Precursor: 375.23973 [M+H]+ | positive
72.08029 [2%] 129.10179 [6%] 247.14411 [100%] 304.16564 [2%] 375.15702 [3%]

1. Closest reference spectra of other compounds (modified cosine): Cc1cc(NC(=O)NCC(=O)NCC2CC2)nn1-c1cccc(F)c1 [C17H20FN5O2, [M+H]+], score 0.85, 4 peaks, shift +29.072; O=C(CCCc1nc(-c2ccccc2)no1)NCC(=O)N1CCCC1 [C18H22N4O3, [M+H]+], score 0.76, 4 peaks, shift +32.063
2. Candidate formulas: C20H30N4O3 (+1.8 ppm), C19H35ClN2O3 (-3.1 ppm), C14H31N8O2P (+4.5 ppm); 18 CHNOPSFCl formulas within 5 ppm
3. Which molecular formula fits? C20H30N4O3
4. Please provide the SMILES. CNC(=O)C1CCCN1C(=O)NCC(c1cccc(OC)c1)N1CCCC1
5. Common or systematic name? N1-[2-(3-methoxyphenyl)-2-(pyrrolidin-1-yl)ethyl]-N2-methylpyrrolidine-1,2-dicarboxamide
6. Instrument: Orbitrap ID-X
7. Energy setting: NCE 20%
